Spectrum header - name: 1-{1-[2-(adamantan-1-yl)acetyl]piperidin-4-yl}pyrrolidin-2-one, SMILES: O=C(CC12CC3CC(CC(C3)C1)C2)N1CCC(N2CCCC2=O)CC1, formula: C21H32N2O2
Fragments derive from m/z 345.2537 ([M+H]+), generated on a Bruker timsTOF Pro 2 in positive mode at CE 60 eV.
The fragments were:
strong (>30%): 135.118 [C10H15+]
medium (5-30%): 79.055 [C6H7+] 84.081 [C5H10N+] 93.070 [C7H9+] 107.086 [C8H11+] 124.076 [C7H10NO+] 149.133 [C11H17+] 152.108 [C9H14NO+] 169.134 [C9H17N2O+]
weak (<5%): 77.039 [C6H5+] 81.070 [C6H9+] 86.060 [C4H8NO+] 91.055 [C7H7+]
